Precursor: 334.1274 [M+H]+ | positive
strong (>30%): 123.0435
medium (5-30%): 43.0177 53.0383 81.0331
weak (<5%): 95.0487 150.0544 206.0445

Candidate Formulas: C12H20ClN5O4 (-0.8 ppm), C17H19NO6 (-3.3 ppm), C13H16ClN9 (-4.8 ppm); 28 CHNOPSFCl formulas within 5 ppm
Formula: C17H19NO6
Fragments: 123.0435 C7H7O2+; 81.0331 C5H5O+; 43.0177 C2H3O+
Groups: ester, amide, methoxy, benzene ring, furan
Smiles: O=C(OC)c1cc(OC)c(OC)cc1NC(=O)c1cc(C)oc1C
Instrument: Orbitrap ID-X
Collision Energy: 60% (normalized)
